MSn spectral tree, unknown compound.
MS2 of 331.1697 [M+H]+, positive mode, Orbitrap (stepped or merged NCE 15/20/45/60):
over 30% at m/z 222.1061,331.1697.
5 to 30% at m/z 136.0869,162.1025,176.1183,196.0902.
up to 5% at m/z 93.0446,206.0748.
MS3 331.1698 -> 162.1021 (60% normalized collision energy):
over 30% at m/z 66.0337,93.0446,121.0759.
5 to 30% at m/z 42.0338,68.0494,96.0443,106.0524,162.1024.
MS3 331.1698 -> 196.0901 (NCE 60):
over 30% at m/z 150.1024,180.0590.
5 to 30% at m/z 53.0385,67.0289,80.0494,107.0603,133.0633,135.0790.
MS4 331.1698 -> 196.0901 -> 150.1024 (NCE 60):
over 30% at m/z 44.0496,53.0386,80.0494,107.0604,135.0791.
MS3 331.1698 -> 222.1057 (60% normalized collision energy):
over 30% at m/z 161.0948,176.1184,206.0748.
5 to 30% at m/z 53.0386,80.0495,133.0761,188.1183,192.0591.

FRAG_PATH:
C16H23N6S+ -(C7H11N3S)-> C9H12N3+
C16H23N6S+ -(C7H9N3)-> C9H14N3S+ -(CH2S)-> C8H12N3+
C16H23N6S+ -(C5H7N3)-> C11H16N3S+
{"formula": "C16H22N6S", "smiles": "CCc1cc(N2CCN(c3ccnc(C)n3)CC2)nc(SC)n1"}
